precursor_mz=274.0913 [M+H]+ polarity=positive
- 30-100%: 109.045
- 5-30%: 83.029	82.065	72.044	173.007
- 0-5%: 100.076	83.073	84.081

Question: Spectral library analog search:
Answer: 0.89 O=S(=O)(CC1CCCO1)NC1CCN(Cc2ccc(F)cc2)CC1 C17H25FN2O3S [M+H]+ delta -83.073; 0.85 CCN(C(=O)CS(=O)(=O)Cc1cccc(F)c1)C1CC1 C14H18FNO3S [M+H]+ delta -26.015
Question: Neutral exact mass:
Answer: 273.0835
Question: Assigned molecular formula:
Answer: C12H16FNO3S
Question: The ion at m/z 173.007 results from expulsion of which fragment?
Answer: C5H11NO
Question: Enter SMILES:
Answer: Cc1cc(F)ccc1S(=O)(=O)N1CCC(O)CC1
Question: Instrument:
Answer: Bruker timsTOF Pro 2
Question: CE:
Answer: 40 eV
Question: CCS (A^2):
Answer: 154.7
